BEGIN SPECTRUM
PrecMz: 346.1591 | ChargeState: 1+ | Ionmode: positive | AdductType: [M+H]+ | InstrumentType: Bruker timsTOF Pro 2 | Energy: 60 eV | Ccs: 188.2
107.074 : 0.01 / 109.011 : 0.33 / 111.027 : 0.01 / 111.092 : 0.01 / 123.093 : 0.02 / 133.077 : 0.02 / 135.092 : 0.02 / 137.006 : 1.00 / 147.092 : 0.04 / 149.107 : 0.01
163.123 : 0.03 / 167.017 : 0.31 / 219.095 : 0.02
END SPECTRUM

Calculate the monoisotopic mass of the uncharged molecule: 345.1511
Formula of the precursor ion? C18H24N3O2S+
Main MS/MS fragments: 167.017 C8H7O2S+, 147.092 C9H11N2+, 137.006 C7H5OS+, 109.011 C6H5S+
Loss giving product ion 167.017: C10H17N3
MolecularFormula: C18H23N3O2S
Substructure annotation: amide; pyrrolidine; thiophene; pyrazole
Identify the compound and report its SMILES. Cc1nn(C)c(C)c1C1CCCN1C(=O)c1cc2c(s1)CCOC2
